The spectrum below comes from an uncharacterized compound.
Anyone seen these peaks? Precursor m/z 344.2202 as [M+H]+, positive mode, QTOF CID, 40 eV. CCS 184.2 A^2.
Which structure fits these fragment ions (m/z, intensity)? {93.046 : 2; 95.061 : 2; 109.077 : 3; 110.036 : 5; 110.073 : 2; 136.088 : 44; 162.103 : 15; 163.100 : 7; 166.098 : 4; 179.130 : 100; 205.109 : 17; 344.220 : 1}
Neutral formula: C17H25N7O. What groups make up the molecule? aniline nitrogen; urea; piperazine; pyrazole; pyrimidine. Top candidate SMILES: C(C(C)C)n1cc(NC(=O)N2CCN(c3ccnc(C)n3)CC2)cn1.
